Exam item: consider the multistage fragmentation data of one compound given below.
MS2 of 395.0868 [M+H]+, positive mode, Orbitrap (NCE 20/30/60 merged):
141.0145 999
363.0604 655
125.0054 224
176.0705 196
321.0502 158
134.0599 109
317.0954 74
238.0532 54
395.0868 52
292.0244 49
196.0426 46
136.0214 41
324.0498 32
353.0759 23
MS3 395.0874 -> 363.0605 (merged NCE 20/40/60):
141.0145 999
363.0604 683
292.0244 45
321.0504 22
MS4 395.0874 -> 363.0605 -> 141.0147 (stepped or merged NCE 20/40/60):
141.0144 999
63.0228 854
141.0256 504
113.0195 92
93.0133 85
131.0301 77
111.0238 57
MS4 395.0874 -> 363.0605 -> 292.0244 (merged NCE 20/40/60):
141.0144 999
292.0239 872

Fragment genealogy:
C18H17F2N2O4S+ -(CH4O)-> C17H13F2N2O3S+ -(C10H10N2O2S)-> C7H3F2O+
C18H17F2N2O4S+ -(CH4O)-> C17H13F2N2O3S+ -(C3H5NO)-> C14H8F2NO2S+
formula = C18H16F2N2O4S
smiles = c1(F)cccc(F)c1C(=O)Nc1sc2c(c1C(=O)OC)CCN(C(C)=O)C2
